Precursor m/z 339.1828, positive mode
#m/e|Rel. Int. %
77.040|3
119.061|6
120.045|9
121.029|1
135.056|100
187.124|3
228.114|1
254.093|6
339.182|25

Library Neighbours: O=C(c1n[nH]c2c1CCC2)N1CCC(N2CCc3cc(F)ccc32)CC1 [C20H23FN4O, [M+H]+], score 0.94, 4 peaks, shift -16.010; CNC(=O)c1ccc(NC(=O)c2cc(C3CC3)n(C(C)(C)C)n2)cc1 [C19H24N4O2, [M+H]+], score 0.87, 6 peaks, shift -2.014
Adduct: [M+H]+
Neutral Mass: 338.1743
Candidate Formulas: C19H22N4O2 (+3.7 ppm), C16H26ClF3N2 (+5.5 ppm), C14H20F2N8 (-7.0 ppm), C18H26O6 (+7.6 ppm), C13H27FN4O3S (-9.7 ppm); 36 CHNOPSFCl formulas within 10 ppm
Formula: C19H22N4O2
Precursor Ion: C19H23N4O2+
Fragments: 254.093 C14H12N3O2+; 135.056 C7H7N2O+; 120.045 C7H6NO+; 119.061 C7H7N2+
Diagnostic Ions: 77.040 = phenyl
Smiles: O=C(NC1CCCC1)c1ccc(NC(=O)c2cc3n(n2)CCC3)cc1
Name: N-[4-(cyclopentylcarbamoyl)phenyl]-4H,5H,6H-pyrrolo[1,2-b]pyrazole-2-carboxamide
Instrument: Bruker timsTOF Pro 2
Collision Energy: stepped 20/40/60 eV
Ccs: 195.2
